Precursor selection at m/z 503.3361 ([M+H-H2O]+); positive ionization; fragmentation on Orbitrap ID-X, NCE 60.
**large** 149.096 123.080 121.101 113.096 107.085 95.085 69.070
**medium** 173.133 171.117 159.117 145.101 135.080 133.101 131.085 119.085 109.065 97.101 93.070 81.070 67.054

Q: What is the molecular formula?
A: C30H48O7
Q: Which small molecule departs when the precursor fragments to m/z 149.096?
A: C20H34O5
Q: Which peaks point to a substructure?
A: 69.070 = prenyl cation
Q: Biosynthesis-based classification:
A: Terpenoids > Triterpenoids > Cucurbitane triterpenoids
Q: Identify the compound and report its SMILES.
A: CC(C)(O)CCC(=O)C(C)(O)C1C(O)CC2(C)C3CC=C4C(CC(O)C(O)C4(C)C)C3(C)C(=O)CC12C
Q: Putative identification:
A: Cucurbitacin IIb
